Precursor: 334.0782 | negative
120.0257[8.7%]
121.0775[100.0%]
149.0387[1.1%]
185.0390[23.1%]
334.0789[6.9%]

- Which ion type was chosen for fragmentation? [M-H]-
- Which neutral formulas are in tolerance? C14H20ClFNO3P (+0.4 ppm), C8H22ClN5O3S2 (+0.6 ppm), C14H14FN5O2S (+0.8 ppm), C16H18ClN3OS (-1.3 ppm); 78 CHNOPSFCl formulas within 10 ppm
- Which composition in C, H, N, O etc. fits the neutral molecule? C14H14FN5O2S
- Write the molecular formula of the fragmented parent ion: C14H13FN5O2S-
- Best-matching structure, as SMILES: Cn1nc(C2CC2)cc1S(=O)(=O)Nc1n[nH]c2cccc(F)c12
- Which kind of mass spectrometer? Bruker timsTOF Pro 2
- CE: 40 eV
- CCS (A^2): 173.6
